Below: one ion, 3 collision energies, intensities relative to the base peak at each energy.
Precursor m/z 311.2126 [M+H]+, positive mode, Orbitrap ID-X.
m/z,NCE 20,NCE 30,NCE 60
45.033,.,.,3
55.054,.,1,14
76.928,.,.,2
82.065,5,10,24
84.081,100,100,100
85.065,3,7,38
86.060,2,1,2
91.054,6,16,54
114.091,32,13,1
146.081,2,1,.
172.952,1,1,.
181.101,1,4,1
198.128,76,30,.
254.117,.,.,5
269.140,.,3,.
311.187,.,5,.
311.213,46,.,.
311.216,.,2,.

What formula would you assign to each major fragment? 198.128 C14H16N+; 114.091 C6H12NO+; 91.054 C7H7+; 85.065 C5H9O+; 84.081 C5H10N+; 82.065 C5H8N+; 55.054 C4H7+. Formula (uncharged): C20H26N2O. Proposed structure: COC1CNCCC1N(Cc1ccccc1)Cc1ccccc1.
